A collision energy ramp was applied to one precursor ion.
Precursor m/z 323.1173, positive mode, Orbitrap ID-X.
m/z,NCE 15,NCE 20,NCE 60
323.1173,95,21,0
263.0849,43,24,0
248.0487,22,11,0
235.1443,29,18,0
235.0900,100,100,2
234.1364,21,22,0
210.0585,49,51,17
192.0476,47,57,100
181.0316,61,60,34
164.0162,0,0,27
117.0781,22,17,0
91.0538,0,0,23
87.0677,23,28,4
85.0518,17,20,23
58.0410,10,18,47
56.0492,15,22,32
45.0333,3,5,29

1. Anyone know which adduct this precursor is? [M+H]+
2. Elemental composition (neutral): C14H18N4O3S
3. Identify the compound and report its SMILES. COCCNC(=O)Cn1nnc2sc3c(c2c1=O)CCCC3
